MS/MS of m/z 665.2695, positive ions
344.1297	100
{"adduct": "[2M+Na]+", "formula": "C17H23NO3S", "fragments": "344.1297 C17H23NNaO3S+", "instrument": "Bruker timsTOF Pro 2", "collision_energy": "20 eV", "ccs": "251.2"}
